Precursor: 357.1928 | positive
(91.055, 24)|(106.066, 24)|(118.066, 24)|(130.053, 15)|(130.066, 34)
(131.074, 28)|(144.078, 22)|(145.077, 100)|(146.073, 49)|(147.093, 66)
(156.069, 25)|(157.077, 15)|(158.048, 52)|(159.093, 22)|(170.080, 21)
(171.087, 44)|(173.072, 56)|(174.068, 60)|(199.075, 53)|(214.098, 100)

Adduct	[M+H]+
Neutral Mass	356.1848
Formula	C19H24N4O3
Name	N-[3-methyl-1-(4-methylphenyl)-1H-pyrazol-5-yl]-2,6-dioxa-9-azaspiro[4.5]decane-9-carboxamide
Smiles	Cc1ccc(-n2nc(C)cc2NC(=O)N2CCOC3(CCOC3)C2)cc1
Instrument	Bruker timsTOF Pro 2
Collision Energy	60 eV
Ccs	182.9
